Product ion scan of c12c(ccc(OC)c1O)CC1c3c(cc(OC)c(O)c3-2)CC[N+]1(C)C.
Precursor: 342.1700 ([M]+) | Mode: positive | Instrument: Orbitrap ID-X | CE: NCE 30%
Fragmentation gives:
58.065, 83% "C3H8N+"
237.091, 7% "C16H13O2+"
265.086, 63% "C17H13O3+"
279.101, 3% "C18H15O3+"
282.089, 8% "C17H14O4+"
297.112, 100% "C18H17O4+"
299.128, 14% "C18H19O4+"
342.170, 77% "C20H24NO4+"
